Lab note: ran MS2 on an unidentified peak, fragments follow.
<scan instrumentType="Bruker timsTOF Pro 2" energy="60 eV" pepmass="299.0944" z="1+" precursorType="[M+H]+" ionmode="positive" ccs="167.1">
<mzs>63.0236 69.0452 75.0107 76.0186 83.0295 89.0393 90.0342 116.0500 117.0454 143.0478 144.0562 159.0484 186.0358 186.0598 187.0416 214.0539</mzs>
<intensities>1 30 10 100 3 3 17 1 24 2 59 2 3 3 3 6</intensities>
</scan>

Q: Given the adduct [M+H]+, what is the neutral mass? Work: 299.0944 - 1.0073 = 298.0871 Da.
Accurate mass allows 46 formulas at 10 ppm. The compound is C15H11FN4O2 (+1.7 ppm, 12 rings plus double bonds).
Key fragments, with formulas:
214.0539 C12H7FN2O+, loss of C3H5N2O
144.0562 C8H6N3+, loss of C7H6FNO2
90.0342 C6H4N+, loss of C9H8FN3O2
76.0186 C5H2N+, loss of C10H10FN3O2
69.0452 C3H5N2+, loss of C12H7FN2O2
Fragment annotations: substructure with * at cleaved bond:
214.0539 *c1ccnc(C(=O)Nc2cc(F)ccc2*)c1
144.0562 *c1cc(-n2cccn2)ccn1
76.0186 *c1ccnc(*)c1
69.0452 *n1cccn1
Result: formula C15H11FN4O2, SMILES O=C(Nc1cc(F)ccc1O)c1cc(-n2cccn2)ccn1
